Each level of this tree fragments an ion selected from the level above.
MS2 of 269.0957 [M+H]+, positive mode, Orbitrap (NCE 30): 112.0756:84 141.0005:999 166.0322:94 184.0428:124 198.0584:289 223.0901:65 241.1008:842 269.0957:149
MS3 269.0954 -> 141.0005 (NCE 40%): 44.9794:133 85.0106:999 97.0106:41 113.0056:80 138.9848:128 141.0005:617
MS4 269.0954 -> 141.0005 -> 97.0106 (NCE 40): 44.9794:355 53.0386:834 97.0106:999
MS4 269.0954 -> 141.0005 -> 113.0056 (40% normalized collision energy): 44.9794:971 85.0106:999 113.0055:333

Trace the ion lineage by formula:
C12H17N2O3S+ -(C6H12N2O)-> C6H5O2S+ -(CO2)-> C5H5S+
C12H17N2O3S+ -(C6H12N2O)-> C6H5O2S+ -(CO)-> C5H5OS+
Q: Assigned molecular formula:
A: C12H16N2O3S
Q: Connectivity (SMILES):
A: CC1(C)C(=O)NCCN1Cc1ccsc1C(=O)O
Q: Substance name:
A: 3-[(2,2-dimethyl-3-oxopiperazin-1-yl)methyl]thiophene-2-carboxylic acid
